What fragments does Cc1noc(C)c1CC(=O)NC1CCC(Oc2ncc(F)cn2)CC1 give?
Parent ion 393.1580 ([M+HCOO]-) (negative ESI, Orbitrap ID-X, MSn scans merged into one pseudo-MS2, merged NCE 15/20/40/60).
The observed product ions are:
41.9984/15 = CNO-
44.9977/100
58.9938/5
60.0254/2
65.0145/5 = C3HN2-
86.0048/3
93.0095/3 = C4HN2O-
113.0155/30 = C4H2FN2O-
347.1518/3 = C17H20FN4O3-
